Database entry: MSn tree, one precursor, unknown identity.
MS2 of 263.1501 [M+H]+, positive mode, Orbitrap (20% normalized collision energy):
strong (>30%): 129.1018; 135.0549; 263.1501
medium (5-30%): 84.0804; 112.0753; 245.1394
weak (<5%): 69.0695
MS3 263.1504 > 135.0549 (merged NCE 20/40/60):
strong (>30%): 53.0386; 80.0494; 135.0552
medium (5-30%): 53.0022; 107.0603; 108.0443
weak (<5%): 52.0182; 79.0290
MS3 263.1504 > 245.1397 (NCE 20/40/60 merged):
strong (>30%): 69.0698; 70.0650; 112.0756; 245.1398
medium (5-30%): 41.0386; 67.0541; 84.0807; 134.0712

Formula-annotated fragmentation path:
C13H19N4O2+ -(C6H12N2O)-> C7H7N2O+
C13H19N4O2+ -(H2O)-> C13H17N4O+
1. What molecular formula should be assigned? C13H18N4O2
2. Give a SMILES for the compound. CCc1ncncc1C(=O)NC1CCCCNC1=O
